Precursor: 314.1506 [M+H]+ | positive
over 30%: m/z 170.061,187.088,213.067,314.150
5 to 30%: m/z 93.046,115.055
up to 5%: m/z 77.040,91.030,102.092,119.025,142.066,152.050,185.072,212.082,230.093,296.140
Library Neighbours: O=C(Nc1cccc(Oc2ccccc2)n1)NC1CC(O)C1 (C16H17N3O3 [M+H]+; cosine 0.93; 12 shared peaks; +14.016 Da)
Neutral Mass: 313.1426
Formula: C17H19N3O3
Smiles: O=C(NCC1CC(O)C1)Nc1cccc(Oc2ccccc2)n1
Instrument: Bruker timsTOF Pro 2
Collision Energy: stepped 20/40/60 eV
Ccs: 181.8
